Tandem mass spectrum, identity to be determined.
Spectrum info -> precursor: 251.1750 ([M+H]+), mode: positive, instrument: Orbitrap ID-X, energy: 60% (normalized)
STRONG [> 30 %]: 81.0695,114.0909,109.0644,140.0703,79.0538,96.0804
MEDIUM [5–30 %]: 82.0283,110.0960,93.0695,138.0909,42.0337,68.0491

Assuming [M+H]+, subtracting the adduct gives 251.1750 - 1.0073 = 250.1677 Da for the neutral.
4 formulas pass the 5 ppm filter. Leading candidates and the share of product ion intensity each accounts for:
C14H22N2O2 -1.6 ppm, 100%
C9H23ClN6 +1.8 ppm, 3%
C7H22N8S -4.4 ppm, 41%
C7H19FN8O +4.5 ppm, 62%
m/z 140.0703 fits C14H22N2O2 (as C7H10NO2+) and rules out C7H19FN8O.
The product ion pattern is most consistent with C14H22N2O2 (mass error -1.6 ppm, RDBE 5).
Assigned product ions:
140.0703 C7H10NO2+, loss of C7H13N
114.0909 C6H12NO+, loss of C8H11NO
109.0644 C7H9O+, loss of C7H14N2O
96.0804 C6H10N+, loss of C8H13NO2
82.0283 C4H4NO+, loss of C10H19NO
81.0695 C6H9+, loss of C8H14N2O2
79.0538 C6H7+, loss of C8H16N2O2
Substructure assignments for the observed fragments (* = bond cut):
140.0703 *C(=O)N1CC2CCC(C1)O2
114.0909 *N1CC2CCC(C1)O2
96.0804 *CC1(*)CCNCC1
The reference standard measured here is 3-{6-azaspiro[2.5]octane-1-carbonyl}-8-oxa-3-azabicyclo[3.2.1]octane, C14H22N2O2, C(=O)(C1CC12CCNCC2)N1CC2CCC(C1)O2.
